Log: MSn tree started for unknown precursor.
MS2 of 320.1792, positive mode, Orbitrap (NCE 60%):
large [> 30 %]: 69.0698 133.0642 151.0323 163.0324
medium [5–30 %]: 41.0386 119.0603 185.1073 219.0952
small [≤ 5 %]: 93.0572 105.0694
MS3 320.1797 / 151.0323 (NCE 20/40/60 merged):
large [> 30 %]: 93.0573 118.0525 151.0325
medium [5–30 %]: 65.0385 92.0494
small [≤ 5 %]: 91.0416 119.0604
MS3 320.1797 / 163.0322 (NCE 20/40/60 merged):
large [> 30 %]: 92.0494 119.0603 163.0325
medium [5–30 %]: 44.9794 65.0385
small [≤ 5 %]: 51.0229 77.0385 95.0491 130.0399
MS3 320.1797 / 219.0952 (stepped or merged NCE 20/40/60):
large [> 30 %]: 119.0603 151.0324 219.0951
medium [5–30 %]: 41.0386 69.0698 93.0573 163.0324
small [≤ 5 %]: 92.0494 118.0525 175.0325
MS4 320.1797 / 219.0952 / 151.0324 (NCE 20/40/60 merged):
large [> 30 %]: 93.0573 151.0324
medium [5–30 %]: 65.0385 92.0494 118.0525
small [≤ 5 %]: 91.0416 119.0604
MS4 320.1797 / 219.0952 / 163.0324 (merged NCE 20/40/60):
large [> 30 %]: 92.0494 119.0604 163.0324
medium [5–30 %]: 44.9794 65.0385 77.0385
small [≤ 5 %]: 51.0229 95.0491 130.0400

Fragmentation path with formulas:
C17H26N3OS+, minus C10H19NO gives C7H7N2S+
C17H26N3OS+, minus C9H19NO gives C8H7N2S+
C17H26N3OS+, minus C5H11NO gives C12H15N2S+, minus C5H8 gives C7H7N2S+
C17H26N3OS+, minus C5H11NO gives C12H15N2S+, minus C4H8 gives C8H7N2S+
{"adduct": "[M+H]+", "formula": "C17H25N3OS", "smiles": "CCCCC(=O)NC(=S)Nc1ccccc1N1CCCCC1"}
